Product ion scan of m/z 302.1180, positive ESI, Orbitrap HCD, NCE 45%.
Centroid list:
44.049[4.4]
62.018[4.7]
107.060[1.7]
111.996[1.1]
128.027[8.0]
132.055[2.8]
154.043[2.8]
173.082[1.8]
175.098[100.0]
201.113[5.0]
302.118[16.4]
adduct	[M+H]+
formula	C13H15N7S
smiles	Cn1ccc2c(N3CCN(c4cnsn4)CC3)ncnc21
